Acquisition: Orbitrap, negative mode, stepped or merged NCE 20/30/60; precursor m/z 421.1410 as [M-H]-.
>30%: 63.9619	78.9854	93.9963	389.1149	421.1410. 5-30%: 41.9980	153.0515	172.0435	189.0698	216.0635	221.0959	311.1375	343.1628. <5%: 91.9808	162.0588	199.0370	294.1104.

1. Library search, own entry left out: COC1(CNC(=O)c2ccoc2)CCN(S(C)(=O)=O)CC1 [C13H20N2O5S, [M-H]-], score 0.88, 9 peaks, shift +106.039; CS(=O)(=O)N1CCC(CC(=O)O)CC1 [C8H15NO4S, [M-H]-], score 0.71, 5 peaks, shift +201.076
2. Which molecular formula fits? C18H25F3N2O4S
3. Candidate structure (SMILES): COC1(CNC(=O)CCc2ccc(C(F)(F)F)cc2)CCN(S(C)(=O)=O)CC1
